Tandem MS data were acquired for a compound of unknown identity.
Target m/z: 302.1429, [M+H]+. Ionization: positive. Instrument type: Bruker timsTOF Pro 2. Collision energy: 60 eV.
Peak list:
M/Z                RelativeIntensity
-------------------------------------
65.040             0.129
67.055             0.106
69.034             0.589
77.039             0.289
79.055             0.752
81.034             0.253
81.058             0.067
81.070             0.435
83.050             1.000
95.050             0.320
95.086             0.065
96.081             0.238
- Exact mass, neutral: 301.1348
- Molecular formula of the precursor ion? C14H24NO4S+
- Major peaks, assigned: 83.050 C5H7O+; 79.055 C6H7+; 69.034 C4H5O+
- Loss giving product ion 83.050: C9H17NO3S
- Elemental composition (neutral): C14H23NO4S
- rdbe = 4
- What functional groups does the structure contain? sulfonamide
- Compound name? rac-1-{[(3aR,6aR)-hexahydrofuro[2,3-c]furan-2-yl]methanesulfonyl}-4,5-dimethyl-1,2,3,6-tetrahydropyridine
- Annotation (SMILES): CC1=C(C)CN(S(=O)(=O)CC2CC3COCC3O2)CC1
